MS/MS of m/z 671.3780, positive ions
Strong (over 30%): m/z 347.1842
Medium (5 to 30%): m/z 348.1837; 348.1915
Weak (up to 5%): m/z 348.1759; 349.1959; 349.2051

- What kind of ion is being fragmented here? [2M+Na]+
- Which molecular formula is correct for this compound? C19H24N4O
- Note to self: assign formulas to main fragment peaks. 347.1842 C19H24N4NaO+
- Which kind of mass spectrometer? Bruker timsTOF Pro 2
- Energy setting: 20 eV
- CCS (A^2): 250.7
